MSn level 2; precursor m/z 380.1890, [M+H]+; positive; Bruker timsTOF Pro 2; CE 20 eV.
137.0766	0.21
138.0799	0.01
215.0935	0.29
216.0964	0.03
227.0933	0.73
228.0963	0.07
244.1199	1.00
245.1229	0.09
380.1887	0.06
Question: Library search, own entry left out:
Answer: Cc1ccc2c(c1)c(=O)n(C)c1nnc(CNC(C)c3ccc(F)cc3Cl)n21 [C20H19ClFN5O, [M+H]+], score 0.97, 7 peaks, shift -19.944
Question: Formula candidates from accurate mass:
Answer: C10H25ClF3N9O (-1.4 ppm), C21H22FN5O (+2.3 ppm), C18H28F3NO2S (+6.4 ppm), C16H31ClN3O3P (+6.8 ppm), C13H23F2N7O4 (+9.9 ppm); 61 CHNOPSFCl formulas within 10 ppm
Question: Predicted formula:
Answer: C21H22FN5O
Question: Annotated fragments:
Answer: 244.1199 C12H14N5O+, 227.0933 C12H11N4O+, 215.0935 C11H11N4O+, 137.0766 C9H10F+
Question: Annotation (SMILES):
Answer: Fc1cc(C(C)NCc2nnc3n(C)c(=O)c4cc(C)ccc4n23)ccc1C
